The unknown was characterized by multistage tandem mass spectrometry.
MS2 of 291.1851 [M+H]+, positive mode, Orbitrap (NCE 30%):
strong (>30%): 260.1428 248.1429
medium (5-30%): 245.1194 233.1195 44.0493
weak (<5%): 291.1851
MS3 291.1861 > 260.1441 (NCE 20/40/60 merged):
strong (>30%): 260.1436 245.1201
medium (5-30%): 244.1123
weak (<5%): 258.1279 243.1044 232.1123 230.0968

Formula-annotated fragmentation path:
C20H23N2+ -(CH5N)-> C19H18N+
What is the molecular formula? C20H22N2. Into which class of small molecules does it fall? Benzocycloheptapyridines. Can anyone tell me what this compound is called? Azatadine. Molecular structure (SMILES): C1Cc2cccnc2C(=C2CCN(C)CC2)c2ccccc21.
